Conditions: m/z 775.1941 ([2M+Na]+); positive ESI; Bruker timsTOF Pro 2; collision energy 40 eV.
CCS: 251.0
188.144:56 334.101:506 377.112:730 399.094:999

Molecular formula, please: C17H20N4O2S2
Can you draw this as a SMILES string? CCc1ccc(-c2nc(CS(=O)(=O)c3nnc(C)n3CC)cs2)cc1
